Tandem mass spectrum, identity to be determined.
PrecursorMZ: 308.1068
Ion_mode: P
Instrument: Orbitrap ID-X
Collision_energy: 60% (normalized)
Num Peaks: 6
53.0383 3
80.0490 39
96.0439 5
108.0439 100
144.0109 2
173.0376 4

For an [M+H]+ ion, the uncharged species has mass 308.1068 - 1.0073 = 307.0995 Da.
Accurate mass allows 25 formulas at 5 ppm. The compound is C14H17N3O3S (+1.5 ppm, 8 rings plus double bonds).
Sub-formulas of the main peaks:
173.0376 C6H9N2O2S+, loss of C8H9NO
108.0439 C6H6NO+, loss of C8H12N2O2S
96.0439 C5H6NO+, loss of C9H12N2O2S
80.0490 C5H6N+, loss of C9H12N2O3S
Cleavage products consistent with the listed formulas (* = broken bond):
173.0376 *N(C)S(=O)(=O)c1cccnc1
96.0439 *Oc1ncccc1*
80.0490 *c1cccnc1
It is N-[(2-ETHOXYPYRIDIN-3-YL)METHYL]-N-METHYLPYRIDINE-3-SULFONAMIDE, C14H17N3O3S; SMILES string CCOc1ncccc1CN(C)S(=O)(=O)c1cccnc1.
